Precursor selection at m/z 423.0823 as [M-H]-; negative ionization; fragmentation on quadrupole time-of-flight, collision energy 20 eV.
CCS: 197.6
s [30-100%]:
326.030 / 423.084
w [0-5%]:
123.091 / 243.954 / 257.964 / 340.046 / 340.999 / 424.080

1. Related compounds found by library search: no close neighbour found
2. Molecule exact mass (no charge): 424.0891
3. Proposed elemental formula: C19H22Cl2N4OS
4. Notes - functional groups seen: amide, thioether, benzene ring, aryl chloride
5. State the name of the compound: 2-{[4-cyclohexyl-5-(2,4-dichlorophenyl)-4H-1,2,4-triazol-3-yl]sulfanyl}-N-cyclopropylacetamide
6. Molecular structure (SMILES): O=C(CSc1nnc(-c2ccc(Cl)cc2Cl)n1C1CCCCC1)NC1CC1
